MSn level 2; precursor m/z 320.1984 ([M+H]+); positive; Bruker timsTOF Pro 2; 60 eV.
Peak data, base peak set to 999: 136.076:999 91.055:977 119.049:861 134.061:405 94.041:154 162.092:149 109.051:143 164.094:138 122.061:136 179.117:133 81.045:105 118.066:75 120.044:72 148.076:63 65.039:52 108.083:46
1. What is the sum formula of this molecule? C17H25N3O3
2. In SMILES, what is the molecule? CC1(C)OCCC1NC(=O)N1CCN(c2cccc(O)c2)CC1
